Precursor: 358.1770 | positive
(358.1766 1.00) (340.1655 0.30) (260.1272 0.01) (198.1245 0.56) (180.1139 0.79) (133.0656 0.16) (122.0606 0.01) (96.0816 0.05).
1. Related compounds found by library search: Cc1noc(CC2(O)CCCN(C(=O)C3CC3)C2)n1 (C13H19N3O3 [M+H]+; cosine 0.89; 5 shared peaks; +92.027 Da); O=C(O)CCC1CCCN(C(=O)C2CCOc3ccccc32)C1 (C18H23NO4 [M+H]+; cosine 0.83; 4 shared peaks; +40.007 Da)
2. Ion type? [M+H]+
3. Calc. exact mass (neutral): 357.1689
4. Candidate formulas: C10H25FN7O4P (+2.1 ppm), C19H23N3O4 (+2.4 ppm), C15H29ClFNO5 (-5.9 ppm), C12H20FN9O3 (+6.7 ppm), C17H22F3N3O2 (+9.3 ppm); 53 CHNOPSFCl formulas within 10 ppm
5. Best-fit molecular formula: C19H23N3O4
6. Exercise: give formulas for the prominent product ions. 340.1655 C19H22N3O3+; 198.1245 C9H16N3O2+; 180.1139 C9H14N3O+; 133.0656 C9H9O+; 96.0816 C6H10N+
7. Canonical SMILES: Cc1noc(CC2(O)CCCN(C(=O)Cc3ccc4c(c3)CCO4)C2)n1
8. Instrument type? Bruker timsTOF Pro 2
9. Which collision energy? 20 eV
10. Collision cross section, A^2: 182.0
